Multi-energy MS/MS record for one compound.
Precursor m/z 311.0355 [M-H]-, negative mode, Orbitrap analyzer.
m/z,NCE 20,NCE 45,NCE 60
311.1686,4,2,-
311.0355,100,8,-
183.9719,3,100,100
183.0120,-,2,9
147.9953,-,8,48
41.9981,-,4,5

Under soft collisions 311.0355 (C14H13Cl2N2O2-) leads; under hard collisions 183.9719 (C8H4Cl2N-) leads.
Q: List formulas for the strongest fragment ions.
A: 183.9719 C8H4Cl2N-, 147.9953 C8H3ClN-
Q: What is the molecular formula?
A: C14H14Cl2N2O2
Q: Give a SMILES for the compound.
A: CC1(NC(=O)c2cc3c(Cl)c(Cl)ccc3[nH]2)CCOC1
